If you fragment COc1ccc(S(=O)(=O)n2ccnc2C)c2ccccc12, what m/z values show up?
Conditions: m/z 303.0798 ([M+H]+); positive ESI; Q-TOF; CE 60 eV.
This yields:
strong (>30%): 114.047 127.055 142.042 130.042
medium (5-30%): 145.065 102.047 91.054 157.065 117.070 173.060 77.038 101.039
